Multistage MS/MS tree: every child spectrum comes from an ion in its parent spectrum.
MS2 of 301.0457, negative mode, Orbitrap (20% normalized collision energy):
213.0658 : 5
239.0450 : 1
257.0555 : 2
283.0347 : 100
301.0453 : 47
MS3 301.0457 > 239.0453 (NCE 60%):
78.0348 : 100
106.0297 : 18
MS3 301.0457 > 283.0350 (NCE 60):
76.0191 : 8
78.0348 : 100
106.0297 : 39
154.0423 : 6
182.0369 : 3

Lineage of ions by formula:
C14H9N2O6- -(CH2O3)-> C13H7N2O3-
C14H9N2O6- -(H2O)-> C14H7N2O5-
Q: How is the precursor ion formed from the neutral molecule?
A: [M-H]-
Q: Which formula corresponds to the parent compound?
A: C14H10N2O6
Q: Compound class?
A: Azobenzenes
Q: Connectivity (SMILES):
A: O=C(O)c1cc(N=Nc2ccc(O)c(C(=O)O)c2)ccc1O
Q: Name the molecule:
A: Olsalazine
